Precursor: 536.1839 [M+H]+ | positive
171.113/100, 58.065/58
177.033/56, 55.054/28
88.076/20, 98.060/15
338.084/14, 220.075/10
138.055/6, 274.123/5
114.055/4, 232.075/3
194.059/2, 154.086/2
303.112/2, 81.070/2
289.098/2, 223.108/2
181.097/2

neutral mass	535.1764
formula	C23H29F4N3O5S
fragments	177.033 C8H5F4+; 171.113 C8H15N2O2+; 88.076 C4H10NO+; 58.065 C3H8N+; 55.054 C4H7+
rdbe	9
smiles	N(C(=O)C(CS(=O)(=O)CC1CC1)NC(c1ccc(F)cc1)C(F)(F)F)C(CC)C(=O)C(=O)NC1CC1
instrument	Orbitrap ID-X
collision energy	NCE 30
